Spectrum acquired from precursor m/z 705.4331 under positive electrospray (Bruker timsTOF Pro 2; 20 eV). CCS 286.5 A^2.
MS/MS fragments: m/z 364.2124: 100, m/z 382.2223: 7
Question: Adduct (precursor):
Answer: [2M+Na]+
Question: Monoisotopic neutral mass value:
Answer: 341.2216
Question: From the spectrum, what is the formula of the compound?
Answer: C19H27N5O
